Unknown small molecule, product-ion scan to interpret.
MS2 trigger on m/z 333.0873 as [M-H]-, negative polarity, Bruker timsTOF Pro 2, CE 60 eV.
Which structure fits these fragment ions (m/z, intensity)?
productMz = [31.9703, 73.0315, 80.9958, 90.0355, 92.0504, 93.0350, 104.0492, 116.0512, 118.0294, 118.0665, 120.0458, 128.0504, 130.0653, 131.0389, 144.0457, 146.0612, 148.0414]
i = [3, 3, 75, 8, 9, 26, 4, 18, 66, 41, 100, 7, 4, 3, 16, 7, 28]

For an [M-H]- ion, the uncharged species has mass 333.0873 + 1.0073 = 334.0946 Da.
90 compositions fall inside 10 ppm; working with C14H14F4N2O3 (+1.6 ppm; RDBE 7).
Main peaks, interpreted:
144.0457 C9H6NO-, loss of C5H7F4NO2
120.0458 C7H6NO-, loss of C7H7F4NO2
118.0665 C8H8N-, loss of C6H5F4NO3
118.0294 C7H4NO-, loss of C7H9F4NO2
116.0512 C5H7FNO-, loss of C9H6F3NO2
93.0350 C6H5O-, loss of C8H8F4N2O2
92.0504 C6H6N-, loss of C8H7F4NO3
90.0355 C3H5FNO-, loss of C11H8F3NO2
80.9958 C2F3-, loss of C12H13FN2O3
These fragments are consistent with 2,2,3,3-tetrafluoro-N-[3-(3-oxo-3,4-dihydro-2H-1,4-benzoxazin-4-yl)propyl]propanamide, C14H14F4N2O3 (O=C1COc2ccccc2N1CCCNC(=O)C(F)(F)C(F)F).
